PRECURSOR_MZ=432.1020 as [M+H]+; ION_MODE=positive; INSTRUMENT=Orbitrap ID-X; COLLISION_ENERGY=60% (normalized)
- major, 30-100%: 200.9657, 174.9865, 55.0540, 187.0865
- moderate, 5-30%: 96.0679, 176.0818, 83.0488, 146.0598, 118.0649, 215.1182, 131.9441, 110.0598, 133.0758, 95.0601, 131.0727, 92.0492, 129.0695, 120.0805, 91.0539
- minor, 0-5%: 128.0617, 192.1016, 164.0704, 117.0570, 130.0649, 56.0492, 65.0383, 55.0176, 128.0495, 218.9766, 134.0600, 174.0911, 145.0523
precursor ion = C19H23BrN5O2+
fragments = 200.9657 C6H6BrN2O+, 174.9865 C5H8BrN2+, 55.0540 C4H7+
formula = C19H22BrN5O2
rdbe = 11
groups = amide, benzene ring, pyrazole, aryl bromide
smiles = CC(=NNC(=O)c1c(Br)c(C)nn1C)c1cccc(NC(=O)C2CCC2)c1
